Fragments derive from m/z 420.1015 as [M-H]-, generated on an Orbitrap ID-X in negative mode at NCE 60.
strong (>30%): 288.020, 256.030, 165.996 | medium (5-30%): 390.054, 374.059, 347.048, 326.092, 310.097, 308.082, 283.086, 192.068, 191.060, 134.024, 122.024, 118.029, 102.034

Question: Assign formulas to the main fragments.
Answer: 347.048 C19H11N2O3S-; 288.020 C13H8N2O4S-; 256.030 C13H8N2O2S-; 191.060 C13H7N2-; 165.996 C7H4NO2S-; 134.024 C7H4NO2-; 118.029 C7H4NO-; 102.034 C7H4N-
Question: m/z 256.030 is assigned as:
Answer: C13H8N2O2S-
Question: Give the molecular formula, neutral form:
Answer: C22H19N3O4S
Question: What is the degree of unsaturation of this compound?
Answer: 15
Question: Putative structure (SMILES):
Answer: CCOc1ccccc1NC(=O)c1cccc(NS(=O)(=O)c2ccc(C#N)cc2)c1
